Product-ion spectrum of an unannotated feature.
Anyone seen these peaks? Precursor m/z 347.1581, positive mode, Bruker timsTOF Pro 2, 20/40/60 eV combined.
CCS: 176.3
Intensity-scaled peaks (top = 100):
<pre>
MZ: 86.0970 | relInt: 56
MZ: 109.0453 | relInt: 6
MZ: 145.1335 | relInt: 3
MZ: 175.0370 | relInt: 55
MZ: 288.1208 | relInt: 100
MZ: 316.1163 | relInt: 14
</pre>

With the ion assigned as [M+H]+, the free molecule has mass 347.1581 - 1.0073 = 346.1508.
Elemental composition C16H21F3N2O3 (+1.1 ppm, RDBE 6), picked from 65 formulas within 10 ppm.
Proposed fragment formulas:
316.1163 C15H17F3NO3+, loss of methylamine (CH5N)
288.1208 C14H17F3NO2+, loss of C2H5NO
175.0370 C8H6F3O+, loss of C8H16N2O2
86.0970 C5H12N+, loss of C11H10F3NO3; leucine/isoleucine immonium
Interpreted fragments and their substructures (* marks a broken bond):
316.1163 *C(=O)C(CC(C)C)NC(=O)Cc1ccc(OC(F)(F)F)cc1
288.1208 *C(CC(C)C)NC(=O)Cc1ccc(OC(F)(F)F)cc1
175.0370 *Cc1ccc(OC(F)(F)F)cc1
86.0970 *NC(*)CC(C)C
Formula C16H21F3N2O3 - structure CNC(=O)C(CC(C)C)NC(=O)Cc1ccc(OC(F)(F)F)cc1.
